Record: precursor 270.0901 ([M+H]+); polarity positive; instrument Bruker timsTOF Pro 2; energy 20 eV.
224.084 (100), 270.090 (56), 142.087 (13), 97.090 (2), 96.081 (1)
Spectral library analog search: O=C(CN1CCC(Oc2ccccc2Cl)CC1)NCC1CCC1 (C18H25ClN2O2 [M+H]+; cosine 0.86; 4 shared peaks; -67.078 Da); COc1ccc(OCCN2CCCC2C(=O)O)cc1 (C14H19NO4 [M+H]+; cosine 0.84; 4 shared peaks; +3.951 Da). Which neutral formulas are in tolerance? C6H16ClN7OS (+1.0 ppm), C13H16ClNO3 (+3.5 ppm), C11H13ClFN5 (-5.7 ppm); 27 CHNOPSFCl formulas within 10 ppm. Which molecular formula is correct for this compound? C13H16ClNO3. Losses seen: CH2O2 (formic acid (or H2O + CO)) to 224.084. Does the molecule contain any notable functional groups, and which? carboxylic acid; tertiary amine; benzene ring; pyrrolidine; aryl chloride. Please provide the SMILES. O=C(O)C1CCCN1CCOc1ccc(Cl)cc1.
